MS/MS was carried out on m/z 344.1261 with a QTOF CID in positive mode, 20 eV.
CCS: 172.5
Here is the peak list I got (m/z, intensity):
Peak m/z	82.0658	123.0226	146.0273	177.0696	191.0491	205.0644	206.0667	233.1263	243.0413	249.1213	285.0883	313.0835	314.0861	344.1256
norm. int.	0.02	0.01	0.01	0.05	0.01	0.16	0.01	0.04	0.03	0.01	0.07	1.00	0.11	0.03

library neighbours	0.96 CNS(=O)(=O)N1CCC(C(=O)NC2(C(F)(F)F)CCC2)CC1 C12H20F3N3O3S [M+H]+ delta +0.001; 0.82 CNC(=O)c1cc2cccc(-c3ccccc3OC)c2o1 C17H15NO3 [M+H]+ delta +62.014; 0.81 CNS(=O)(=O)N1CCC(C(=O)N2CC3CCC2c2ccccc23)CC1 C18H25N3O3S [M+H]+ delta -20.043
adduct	[M+H]+
candidate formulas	C11H19F2N3O7 (-0.8 ppm), C15H22NO6P (+1.0 ppm), C12H20F3N3O3S (+3.1 ppm), C22H17NO3 (-5.9 ppm); 68 CHNOPSFCl formulas within 10 ppm
formula	C12H20F3N3O3S
neutral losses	CH5N (methylamine) to 313.0835
smiles	CNS(=O)(=O)N1CCC(C(=O)NC(C2CC2)C(F)(F)F)CC1
